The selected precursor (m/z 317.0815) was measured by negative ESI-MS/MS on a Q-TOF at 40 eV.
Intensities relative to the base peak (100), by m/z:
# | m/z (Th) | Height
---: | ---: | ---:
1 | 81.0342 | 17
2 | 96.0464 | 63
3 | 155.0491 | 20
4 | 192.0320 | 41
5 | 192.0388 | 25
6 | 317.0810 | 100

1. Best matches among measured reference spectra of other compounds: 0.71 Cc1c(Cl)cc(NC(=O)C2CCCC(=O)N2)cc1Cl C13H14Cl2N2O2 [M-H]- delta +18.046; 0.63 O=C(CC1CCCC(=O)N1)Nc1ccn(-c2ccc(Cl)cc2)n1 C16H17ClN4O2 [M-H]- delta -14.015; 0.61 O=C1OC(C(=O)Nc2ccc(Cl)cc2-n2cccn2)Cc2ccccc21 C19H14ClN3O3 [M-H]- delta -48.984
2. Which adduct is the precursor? [M-H]-
3. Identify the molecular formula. C15H15ClN4O2
4. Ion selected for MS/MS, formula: C15H14ClN4O2-
5. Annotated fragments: 192.0320 C9H7ClN3-, 96.0464 C5H6NO-, 81.0342 C5H5O-
6. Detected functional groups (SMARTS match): amide; lactam; benzene ring; pyrazole; aryl chloride
7. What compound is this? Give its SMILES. c1(-n2ccc(NC(=O)C3CCCC(=O)N3)n2)ccccc1Cl
